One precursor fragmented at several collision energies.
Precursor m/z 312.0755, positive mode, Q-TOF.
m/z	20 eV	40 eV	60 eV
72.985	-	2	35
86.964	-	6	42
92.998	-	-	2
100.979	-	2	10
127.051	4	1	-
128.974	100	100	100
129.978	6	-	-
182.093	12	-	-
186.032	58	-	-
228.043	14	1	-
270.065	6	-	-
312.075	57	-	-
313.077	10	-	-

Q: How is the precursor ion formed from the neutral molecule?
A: [M+H]+
Q: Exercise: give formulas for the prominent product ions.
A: 228.043 C10H11ClNO3+, 186.032 C8H9ClNO2+, 182.093 C8H12N3O2+, 128.974 C5H2ClO2+, 100.979 C4H2ClO+, 72.985 C3H2Cl+
Q: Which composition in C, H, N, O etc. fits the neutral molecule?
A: C13H14ClN3O4
Q: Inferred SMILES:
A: c1(C)nnc(C2CN(C(=O)c3ccoc3Cl)CC(C)O2)o1
